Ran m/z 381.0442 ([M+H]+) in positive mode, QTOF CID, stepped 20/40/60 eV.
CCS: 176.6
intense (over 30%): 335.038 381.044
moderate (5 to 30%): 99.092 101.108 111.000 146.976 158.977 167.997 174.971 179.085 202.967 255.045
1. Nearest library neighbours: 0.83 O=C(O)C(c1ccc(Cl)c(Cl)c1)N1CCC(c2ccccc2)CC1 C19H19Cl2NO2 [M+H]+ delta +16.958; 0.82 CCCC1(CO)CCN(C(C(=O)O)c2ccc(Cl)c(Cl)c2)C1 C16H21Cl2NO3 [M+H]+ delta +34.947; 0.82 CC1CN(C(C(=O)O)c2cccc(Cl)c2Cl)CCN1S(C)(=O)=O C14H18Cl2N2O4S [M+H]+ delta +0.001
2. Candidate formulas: C12H12Cl2F2N6O2 (+0.6 ppm), C14H18Cl2N2O4S (+1.3 ppm), C11H17N4O5PS2 (-2.3 ppm), C13H21Cl2F2O2PS (+6.4 ppm); 202 CHNOPSFCl formulas within 10 ppm
3. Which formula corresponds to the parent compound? C14H18Cl2N2O4S
4. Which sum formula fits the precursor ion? C14H19Cl2N2O4S+
5. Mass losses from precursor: CH2O2 (formic acid (or H2O + CO)) to 335.038
6. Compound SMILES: CS(=O)(=O)N1CCCN(C(C(=O)O)c2cccc(Cl)c2Cl)CC1
7. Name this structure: 2-(2,3-dichlorophenyl)-2-(4-methanesulfonyl-1,4-diazepan-1-yl)acetic acid
